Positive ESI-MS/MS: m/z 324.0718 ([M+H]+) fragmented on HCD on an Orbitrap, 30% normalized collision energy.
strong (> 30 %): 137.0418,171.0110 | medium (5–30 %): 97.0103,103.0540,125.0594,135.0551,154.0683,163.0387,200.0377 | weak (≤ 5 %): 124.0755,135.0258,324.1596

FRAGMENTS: 200.0377 C8H10NO3S+, 171.0110 C7H7O3S+, 154.0683 C8H12NS+, 137.0418 C8H9S+, 135.0258 C8H7S+, 97.0103 C5H5S+
FORMULA: C15H17NO3S2
SMILES: COc1cccc(S(=O)(=O)N2CCC(c3cccs3)C2)c1
